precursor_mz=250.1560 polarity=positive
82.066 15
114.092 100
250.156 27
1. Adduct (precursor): [M+H]+
2. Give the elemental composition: C13H19N3O2
3. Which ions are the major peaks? 114.092 C6H12NO+; 82.066 C5H8N+
4. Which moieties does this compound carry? amide; methoxy; tertiary amine; pyridine; pyrrolidine
5. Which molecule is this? (2S,4S)-4-methoxy-1-methyl-N-[(pyridin-3-yl)methyl]pyrrolidine-2-carboxamide
6. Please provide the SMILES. COC1CC(C(=O)NCc2cccnc2)N(C)C1
7. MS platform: Bruker timsTOF Pro 2
8. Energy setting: 20 eV
